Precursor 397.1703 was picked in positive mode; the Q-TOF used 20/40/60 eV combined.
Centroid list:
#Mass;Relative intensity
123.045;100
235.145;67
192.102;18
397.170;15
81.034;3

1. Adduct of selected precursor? [M+H]+
2. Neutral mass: 396.1620
3. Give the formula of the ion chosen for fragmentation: C21H25N4O2S+
4. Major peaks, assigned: 235.145 C13H19N2O2+; 192.102 C11H14NO2+; 123.045 C7H7O2+; 81.034 C5H5O+
5. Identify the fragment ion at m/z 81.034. C5H5O+
6. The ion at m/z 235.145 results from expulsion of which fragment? C8H6N2S
7. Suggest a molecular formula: C21H24N4O2S
8. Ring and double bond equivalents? 12
9. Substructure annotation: amide; tertiary amine; benzene ring; piperidine; furan
10. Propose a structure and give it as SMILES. c1cccc(-c2nnc(CN3CCC(NC(=O)c4cc(C)oc4C)CC3)s2)c1
